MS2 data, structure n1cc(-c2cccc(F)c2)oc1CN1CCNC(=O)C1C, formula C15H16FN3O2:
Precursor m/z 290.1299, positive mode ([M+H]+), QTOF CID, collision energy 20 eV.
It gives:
176.0510	999	C10H7FNO+
262.1355	344	C14H17FN3O+
99.0918	223	C5H11N2+
127.0869	204	C6H11N2O+
121.0451	131
219.0927	46	C12H12FN2O+
178.0629	39	C8H8N3O2+
164.0502	31	C9H7FNO+
